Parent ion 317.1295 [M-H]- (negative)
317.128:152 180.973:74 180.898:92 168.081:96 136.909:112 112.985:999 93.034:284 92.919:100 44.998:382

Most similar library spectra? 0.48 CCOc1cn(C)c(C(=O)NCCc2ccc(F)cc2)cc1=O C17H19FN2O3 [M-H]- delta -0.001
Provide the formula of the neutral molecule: C20H18N2O2
Structure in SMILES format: c1(N(NC(=O)c2ccc(OC)cc2)c2ccccc2)ccccc1
MS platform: Orbitrap ID-X
Collision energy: merged NCE 20/30/60
